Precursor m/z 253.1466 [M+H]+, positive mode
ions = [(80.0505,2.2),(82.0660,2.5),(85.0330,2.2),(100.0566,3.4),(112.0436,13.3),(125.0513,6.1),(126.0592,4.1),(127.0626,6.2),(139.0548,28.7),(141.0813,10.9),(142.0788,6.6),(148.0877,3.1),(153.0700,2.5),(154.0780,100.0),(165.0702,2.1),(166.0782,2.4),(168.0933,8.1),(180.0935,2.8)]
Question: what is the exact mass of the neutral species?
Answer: 252.1386
Question: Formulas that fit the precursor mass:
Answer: C9H18F2N4O2 (-1.8 ppm), C12H17FN4O (+2.7 ppm), C12H20N4S (-6.1 ppm); 12 CHNOPSFCl formulas within 10 ppm
Question: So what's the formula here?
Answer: C12H17FN4O
Question: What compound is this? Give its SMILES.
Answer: CCc1ncnc(N2CC(NC3COC3)C2)c1F
Question: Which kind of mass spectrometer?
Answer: Bruker timsTOF Pro 2
Question: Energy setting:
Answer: 40 eV
Question: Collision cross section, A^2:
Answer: 161.3
